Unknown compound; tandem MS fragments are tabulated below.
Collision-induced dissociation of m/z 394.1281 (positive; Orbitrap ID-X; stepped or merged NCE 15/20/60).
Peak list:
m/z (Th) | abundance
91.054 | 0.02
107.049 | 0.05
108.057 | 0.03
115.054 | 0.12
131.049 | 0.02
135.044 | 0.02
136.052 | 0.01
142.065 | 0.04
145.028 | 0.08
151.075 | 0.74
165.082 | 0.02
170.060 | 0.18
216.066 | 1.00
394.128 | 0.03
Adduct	[M+H]+
Neutral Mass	393.1212
Precursor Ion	C22H20NO6+
Fragments	216.066 C12H10NO3+; 170.060 C11H8NO+; 151.075 C9H11O2+; 145.028 C9H5O2+; 115.054 C9H7+
Diagnostic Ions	107.049 = hydroxybenzyl, 91.054 = benzyl/tropylium
Formula	C22H19NO6
Rdbe	14
Groups	ester, methoxy, benzene ring, furan
Smiles	COc1ccc(CC(=O)OCc2cc(-c3cc4ccccc4o3)on2)cc1OC
